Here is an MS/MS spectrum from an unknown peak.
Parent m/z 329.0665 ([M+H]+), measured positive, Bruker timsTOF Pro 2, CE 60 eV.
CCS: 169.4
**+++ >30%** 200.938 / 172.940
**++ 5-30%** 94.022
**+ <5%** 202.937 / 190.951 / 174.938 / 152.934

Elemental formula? C14H18BrFN2O
Best-matching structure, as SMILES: CC(N)C1CCCN(C(=O)c2ccc(Br)c(F)c2)C1
